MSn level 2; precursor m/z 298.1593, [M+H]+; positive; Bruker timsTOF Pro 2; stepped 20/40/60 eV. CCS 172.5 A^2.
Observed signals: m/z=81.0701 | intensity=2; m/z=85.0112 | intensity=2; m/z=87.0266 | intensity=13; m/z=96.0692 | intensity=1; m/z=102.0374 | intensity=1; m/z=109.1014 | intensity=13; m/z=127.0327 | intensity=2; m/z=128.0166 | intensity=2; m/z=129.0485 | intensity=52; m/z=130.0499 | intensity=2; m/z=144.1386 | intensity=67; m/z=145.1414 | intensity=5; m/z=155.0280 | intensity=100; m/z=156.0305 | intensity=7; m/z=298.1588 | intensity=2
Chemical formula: C14H23N3O2S. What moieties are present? alcohol, urea, thiazole. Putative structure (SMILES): Cc1nc(NC(=O)NCC2(CCO)CCCC2)sc1C.
